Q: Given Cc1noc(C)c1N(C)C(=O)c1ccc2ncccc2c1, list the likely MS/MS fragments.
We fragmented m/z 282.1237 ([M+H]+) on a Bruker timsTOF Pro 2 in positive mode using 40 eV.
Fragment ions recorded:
169.0768 100 C11H9N2+
129.0583 60 C9H7N+
198.0794 51
143.0739 47
183.0562 36 C11H7N2O+
155.0611 8 C10H7N2+
197.0715 4
128.0507 2 C9H6N+
CCS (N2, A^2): 167.4
